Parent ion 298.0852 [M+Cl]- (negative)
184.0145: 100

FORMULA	C14H17NO4
INSTRUMENT	Orbitrap ID-X
COLLISION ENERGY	NCE 60%
